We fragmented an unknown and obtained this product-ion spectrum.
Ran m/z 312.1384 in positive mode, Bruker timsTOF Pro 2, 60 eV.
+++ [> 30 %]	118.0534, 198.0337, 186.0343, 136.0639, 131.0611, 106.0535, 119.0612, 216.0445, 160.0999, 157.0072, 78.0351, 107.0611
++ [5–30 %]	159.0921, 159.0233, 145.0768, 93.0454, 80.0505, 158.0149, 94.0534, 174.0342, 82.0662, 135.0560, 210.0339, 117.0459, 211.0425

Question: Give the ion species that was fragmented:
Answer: [M+H]+
Question: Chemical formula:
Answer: C14H21N3O3S
Question: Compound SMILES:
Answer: CC1CC(O)CN1c1ccc(S(=O)(=O)NCC2CC2)cn1
